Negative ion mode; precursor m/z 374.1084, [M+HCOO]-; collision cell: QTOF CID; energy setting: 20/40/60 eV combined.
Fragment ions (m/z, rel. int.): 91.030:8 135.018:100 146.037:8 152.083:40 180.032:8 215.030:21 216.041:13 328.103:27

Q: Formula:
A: C13H14F3N5O2
Q: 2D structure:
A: NC1CCN(C(=O)c2cc(Cn3ccc(C(F)(F)F)n3)on2)C1
Q: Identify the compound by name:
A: (3R)-1-(5-{[3-(trifluoromethyl)-1H-pyrazol-1-yl]methyl}-1,2-oxazole-3-carbonyl)pyrrolidin-3-amine
